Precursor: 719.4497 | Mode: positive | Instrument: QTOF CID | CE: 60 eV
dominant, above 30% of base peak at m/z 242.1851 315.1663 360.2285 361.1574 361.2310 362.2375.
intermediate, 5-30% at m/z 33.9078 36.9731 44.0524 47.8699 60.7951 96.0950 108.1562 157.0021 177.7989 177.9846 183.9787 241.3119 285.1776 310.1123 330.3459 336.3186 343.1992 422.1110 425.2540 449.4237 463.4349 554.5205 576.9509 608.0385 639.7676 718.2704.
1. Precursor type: [2M+H]+
2. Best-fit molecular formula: C20H29N3O3
3. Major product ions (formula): 360.2285 C20H30N3O3+, 96.0950 C7H12+
4. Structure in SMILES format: CN(C)C(=O)c1cccc(CN2CCC(C3OCCC3C(N)=O)CC2)c1
